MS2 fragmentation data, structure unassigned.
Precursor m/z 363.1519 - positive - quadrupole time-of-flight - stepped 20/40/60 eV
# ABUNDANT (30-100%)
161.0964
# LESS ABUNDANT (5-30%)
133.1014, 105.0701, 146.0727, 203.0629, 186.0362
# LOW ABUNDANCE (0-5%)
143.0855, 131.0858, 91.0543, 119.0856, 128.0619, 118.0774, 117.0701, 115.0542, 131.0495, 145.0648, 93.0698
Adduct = [M+H]+
Formula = C19H20F2N2O3
Name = 2-(2,2-difluoroethoxy)-N-(6,8-dimethyl-3,4-dihydro-2H-1-benzopyran-4-yl)pyridine-3-carboxamide
Smiles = Cc1cc(C)c2c(c1)C(NC(=O)c1cccnc1OCC(F)F)CCO2
